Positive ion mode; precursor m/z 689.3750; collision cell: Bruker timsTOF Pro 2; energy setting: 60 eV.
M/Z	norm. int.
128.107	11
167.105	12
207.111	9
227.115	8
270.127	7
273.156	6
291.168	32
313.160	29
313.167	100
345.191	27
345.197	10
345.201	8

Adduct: [2M+H]+
What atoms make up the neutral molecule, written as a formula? C18H24N4O3
For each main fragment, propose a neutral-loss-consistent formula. 345.191 C18H25N4O3+; 313.167 C17H21N4O2+; 128.107 C7H14NO+
Compound: 4-{[(3aR,7aS)-1-(2-methoxyethyl)-2-oxo-octahydro-1H-imidazo[4,5-c]pyridin-5-yl]methyl}-2-methoxybenzonitrile
Report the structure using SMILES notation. COCCN1C(=O)NC2CN(Cc3ccc(C#N)c(OC)c3)CCC21
